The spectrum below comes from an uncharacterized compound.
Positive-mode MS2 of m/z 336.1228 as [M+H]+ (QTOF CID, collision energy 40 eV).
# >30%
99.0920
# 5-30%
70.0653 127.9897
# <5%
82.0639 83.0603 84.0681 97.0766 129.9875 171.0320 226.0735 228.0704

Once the [M+H]+ adduct is accounted for, M = 336.1228 - 1.0073 = 335.1155 Da.
Of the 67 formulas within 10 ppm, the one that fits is C15H18ClN5O2 (+1.9 ppm, RDBE 9).
What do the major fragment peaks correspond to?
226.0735 C10H13ClN3O+, loss of C5H6N2O
127.9897 C5H3ClNO+, loss of C10H16N4O
99.0920 C5H11N2+, loss of C10H8ClN3O2
84.0681 C4H8N2+, loss of C11H11ClN3O2
83.0603 C4H7N2+, loss of C11H12ClN3O2
70.0653 C4H8N+, loss of C11H11ClN4O2
Observed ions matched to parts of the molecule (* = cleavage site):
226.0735 *CN1CCN(C(=O)c2cc(Cl)c[nH]2)CC1
127.9897 *C(=O)c1cc(Cl)c[nH]1
99.0920 *CN1CCN(*)CC1
84.0681 *N1CCN(*)CC1
Our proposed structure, O=C(c1cc(Cl)c[nH]1)N1CCN(Cc2noc(C3CC3)n2)CC1, matches the formula C15H18ClN5O2.
